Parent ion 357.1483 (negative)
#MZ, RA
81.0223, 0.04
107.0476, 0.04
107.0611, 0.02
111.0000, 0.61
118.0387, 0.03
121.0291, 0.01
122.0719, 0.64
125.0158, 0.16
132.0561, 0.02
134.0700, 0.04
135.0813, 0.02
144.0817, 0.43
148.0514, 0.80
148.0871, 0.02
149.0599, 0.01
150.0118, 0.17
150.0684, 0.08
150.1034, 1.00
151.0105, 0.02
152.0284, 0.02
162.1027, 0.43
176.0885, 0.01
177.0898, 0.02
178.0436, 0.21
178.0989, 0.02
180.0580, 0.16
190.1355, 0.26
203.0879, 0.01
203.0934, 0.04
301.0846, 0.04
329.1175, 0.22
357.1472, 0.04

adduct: [M-H]-
formula: C19H23ClN4O
groups: urea, benzene ring, pyrazole, aryl chloride
smiles: Cn1nc(C2CCC2)cc1NC(=O)N(Cc1ccc(Cl)cc1)C1CC1
name: 1-[(4-chlorophenyl)methyl]-3-(3-cyclobutyl-1-methyl-1H-pyrazol-5-yl)-1-cyclopropylurea
instrument: Bruker timsTOF Pro 2
collision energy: 40 eV
ccs: 196.0
